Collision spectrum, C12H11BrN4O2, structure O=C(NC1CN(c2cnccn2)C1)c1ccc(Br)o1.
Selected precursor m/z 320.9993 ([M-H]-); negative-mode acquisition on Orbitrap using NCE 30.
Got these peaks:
strong (>30%): 78.9187 [Br-]
medium (5-30%): 41.9983 [CNO-] 193.0736
